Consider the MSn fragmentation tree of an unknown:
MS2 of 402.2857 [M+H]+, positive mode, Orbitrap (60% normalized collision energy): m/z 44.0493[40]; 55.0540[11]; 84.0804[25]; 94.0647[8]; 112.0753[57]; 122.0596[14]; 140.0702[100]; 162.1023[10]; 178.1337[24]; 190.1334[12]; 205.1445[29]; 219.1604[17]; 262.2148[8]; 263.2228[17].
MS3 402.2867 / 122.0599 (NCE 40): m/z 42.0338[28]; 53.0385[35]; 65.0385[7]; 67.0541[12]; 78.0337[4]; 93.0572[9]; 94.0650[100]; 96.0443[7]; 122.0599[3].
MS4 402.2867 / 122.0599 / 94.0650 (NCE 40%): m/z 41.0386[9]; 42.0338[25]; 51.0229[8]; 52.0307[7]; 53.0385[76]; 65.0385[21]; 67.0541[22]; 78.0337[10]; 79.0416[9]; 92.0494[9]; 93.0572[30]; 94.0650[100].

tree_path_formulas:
C22H36N5O2+, minus C15H28N4O gives C7H8NO+, minus CO gives C6H8N+
Q: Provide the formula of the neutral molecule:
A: C22H35N5O2
Q: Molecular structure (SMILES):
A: Cc1cc(CN(CC(C)C)C(=O)C2CCN(C)C(=O)C2)nc(N2CCCCC2)n1
